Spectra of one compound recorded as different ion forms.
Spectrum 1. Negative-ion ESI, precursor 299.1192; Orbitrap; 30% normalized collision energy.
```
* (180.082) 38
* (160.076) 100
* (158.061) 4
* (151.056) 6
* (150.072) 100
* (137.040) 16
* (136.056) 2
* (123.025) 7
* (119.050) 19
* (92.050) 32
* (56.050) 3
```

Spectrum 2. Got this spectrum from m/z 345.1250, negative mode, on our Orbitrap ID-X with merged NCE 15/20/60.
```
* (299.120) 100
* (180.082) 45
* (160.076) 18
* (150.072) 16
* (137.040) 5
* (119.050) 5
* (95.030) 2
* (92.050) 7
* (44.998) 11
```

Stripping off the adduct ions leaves 300.1265 from 299.1192 as [M-H]-, 300.1268 from 345.1250 as [M+HCOO]-.
1. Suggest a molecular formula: C17H17FN2O2
2. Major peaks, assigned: from the [M-H]- precursor, 160.076 C10H10NO-, 158.061 C10H8NO-, 150.072 C9H9FN-, 119.050 C8H7O-, 92.050 C6H6N-
3. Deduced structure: O=C(Nc1ccccc1)N1CCOC(c2ccc(F)cc2)C1
